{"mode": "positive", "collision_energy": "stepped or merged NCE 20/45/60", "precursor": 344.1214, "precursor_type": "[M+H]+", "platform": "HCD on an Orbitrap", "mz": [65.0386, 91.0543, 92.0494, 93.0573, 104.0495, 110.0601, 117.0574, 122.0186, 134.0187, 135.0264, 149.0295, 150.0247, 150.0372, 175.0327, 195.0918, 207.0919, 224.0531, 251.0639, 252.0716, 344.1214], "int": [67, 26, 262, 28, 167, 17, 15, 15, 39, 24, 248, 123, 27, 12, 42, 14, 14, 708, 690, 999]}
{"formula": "C21H17N3S", "fragments": "252.0716 C15H12N2S+, 251.0639 C15H11N2S+, 92.0494 C6H6N+", "smiles": "c1ccc(N=c2scc(-c3ccccc3)n2Cc2cccnc2)cc1"}
